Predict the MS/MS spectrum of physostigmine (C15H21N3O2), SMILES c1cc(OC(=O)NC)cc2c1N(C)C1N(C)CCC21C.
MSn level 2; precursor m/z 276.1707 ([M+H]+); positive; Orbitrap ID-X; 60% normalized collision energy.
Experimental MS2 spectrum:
44.0495 = 0.17 [C2H6N+], 121.0648 = 0.04, 134.0965 = 0.09 [C9H12N+], 144.0809 = 0.02 [C10H10N+], 146.0602 = 0.10 [C9H8NO+], 147.0679 = 1.00 [C9H9NO+], 160.0759 = 0.09 [C10H10NO+], 161.0837 = 0.40 [C10H11NO+], 162.0914 = 0.89 [C10H12NO+], 173.0839 = 0.10 [C11H11NO+], 176.1073 = 0.16 [C11H14NO+], 188.1073 = 0.08 [C12H14NO+]
